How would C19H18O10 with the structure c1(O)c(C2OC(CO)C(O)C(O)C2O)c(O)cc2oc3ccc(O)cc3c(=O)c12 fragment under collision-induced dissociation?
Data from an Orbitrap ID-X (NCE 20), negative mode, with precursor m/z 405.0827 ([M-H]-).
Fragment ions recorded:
[285.040,60%](C15H9O6-) [315.050,15%](C16H11O7-) [405.082,100%](C19H17O10-)
